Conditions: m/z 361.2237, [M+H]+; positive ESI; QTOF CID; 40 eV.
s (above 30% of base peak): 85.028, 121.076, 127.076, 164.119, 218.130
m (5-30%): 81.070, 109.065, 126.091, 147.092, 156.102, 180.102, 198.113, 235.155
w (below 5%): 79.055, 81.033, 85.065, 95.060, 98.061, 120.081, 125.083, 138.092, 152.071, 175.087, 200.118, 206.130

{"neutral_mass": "360.2161", "candidate_formulas": "C19H28N4O3 (+0.8 ppm), C16H29FN4O4 (-2.4 ppm), C17H33N2O4P (-3.8 ppm), C12H25FN10O2 (+5.1 ppm), C17H25FN8 (-6.1 ppm); 29 CHNOPSFCl formulas within 10 ppm", "formula": "C19H28N4O3", "groups": "amide, pyridine, piperazine", "smiles": "C(=O)(CCC1CCCO1)NCCC(=O)N1CCN(c2ccccn2)CC1"}
